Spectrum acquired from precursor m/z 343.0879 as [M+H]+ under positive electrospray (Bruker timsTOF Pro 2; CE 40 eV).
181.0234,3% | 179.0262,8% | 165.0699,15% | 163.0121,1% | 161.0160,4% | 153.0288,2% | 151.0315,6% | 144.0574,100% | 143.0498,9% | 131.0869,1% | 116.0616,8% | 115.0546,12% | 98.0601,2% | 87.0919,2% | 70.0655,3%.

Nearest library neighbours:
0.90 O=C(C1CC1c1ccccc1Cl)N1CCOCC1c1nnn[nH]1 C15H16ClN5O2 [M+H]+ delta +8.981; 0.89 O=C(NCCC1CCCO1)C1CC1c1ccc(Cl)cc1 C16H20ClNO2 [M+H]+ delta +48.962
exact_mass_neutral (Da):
342.0805
Formula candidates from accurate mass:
C15H19ClN2O3S (+0.4 ppm), C16H11F5N2O (+4.3 ppm), C10H19FN4O4S2 (-7.5 ppm), C13H18ClF3N2OS (+7.5 ppm), C8H13F3N8O2S (-8.2 ppm); 104 CHNOPSFCl formulas within 10 ppm
Molecular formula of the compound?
C15H19ClN2O3S
Major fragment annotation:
179.0262 C10H8ClO+; 143.0498 C10H7O+; 115.0546 C9H7+
Assigned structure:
CS(=O)(=O)NC1CCN(C(=O)C2CC2c2ccc(Cl)cc2)C1
